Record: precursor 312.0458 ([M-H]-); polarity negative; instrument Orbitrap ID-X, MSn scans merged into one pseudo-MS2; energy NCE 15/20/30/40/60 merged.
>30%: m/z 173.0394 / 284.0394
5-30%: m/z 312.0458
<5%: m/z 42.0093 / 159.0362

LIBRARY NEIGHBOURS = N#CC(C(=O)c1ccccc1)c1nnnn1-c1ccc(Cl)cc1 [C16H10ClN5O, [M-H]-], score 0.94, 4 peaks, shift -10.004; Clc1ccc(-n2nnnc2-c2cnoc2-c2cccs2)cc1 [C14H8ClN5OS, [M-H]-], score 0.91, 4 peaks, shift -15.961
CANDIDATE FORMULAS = C15H9ClFN5 (+0.1 ppm), C10H14F3N3OS2 (+0.1 ppm), C12H10ClF2N5O (-3.6 ppm); 35 CHNOPSFCl formulas within 5 ppm
FORMULA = C15H9ClFN5
GROUPS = benzene ring, indole, aryl fluoride, aryl chloride
SMILES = Fc1ccc2[nH]cc(-c3nnnn3-c3ccc(Cl)cc3)c2c1
